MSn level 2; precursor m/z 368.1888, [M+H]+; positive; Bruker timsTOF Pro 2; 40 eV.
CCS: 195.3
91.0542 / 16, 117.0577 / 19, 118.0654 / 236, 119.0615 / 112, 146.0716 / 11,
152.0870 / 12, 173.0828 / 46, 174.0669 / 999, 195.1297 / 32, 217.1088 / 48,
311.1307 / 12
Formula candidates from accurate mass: C20H22FN5O (+1.9 ppm), C19H26FNO5 (+5.5 ppm), C16H31Cl2N3O2 (+6.0 ppm), C16H28ClF2N3O2 (-6.2 ppm), C17H26FN5OS (-7.3 ppm); 48 CHNOPSFCl formulas within 10 ppm. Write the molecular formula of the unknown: C20H22FN5O. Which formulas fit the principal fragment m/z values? 217.1088 C11H13N4O+, 195.1297 C11H16FN2+, 174.0669 C9H8N3O+, 118.0654 C8H8N+. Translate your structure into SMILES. CC1CN(c2cccc(F)c2)CCN1C(=O)c1cc(-c2ccn(C)c2)[nH]n1.
